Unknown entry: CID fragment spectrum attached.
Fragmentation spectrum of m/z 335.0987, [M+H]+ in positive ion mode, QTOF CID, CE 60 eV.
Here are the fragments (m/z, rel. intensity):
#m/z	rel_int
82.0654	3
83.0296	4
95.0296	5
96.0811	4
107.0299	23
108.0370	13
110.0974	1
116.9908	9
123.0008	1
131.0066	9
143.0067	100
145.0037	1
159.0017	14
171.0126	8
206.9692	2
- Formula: C14H20ClFN2O2S
- Moieties: primary amine; sulfonamide; benzene ring; piperidine; aryl fluoride; aryl chloride
- Structure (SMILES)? Cc1cc(S(=O)(=O)N2CCCC(C(C)N)C2)c(Cl)cc1F
